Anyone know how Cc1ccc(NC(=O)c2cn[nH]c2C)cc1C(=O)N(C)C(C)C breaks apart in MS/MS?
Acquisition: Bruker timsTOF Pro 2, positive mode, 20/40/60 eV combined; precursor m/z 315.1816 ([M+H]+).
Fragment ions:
93.0577 30
106.0653 39
108.0811 64
109.0401 583
214.0981 160
242.0931 999
255.1248 22
315.1820 282
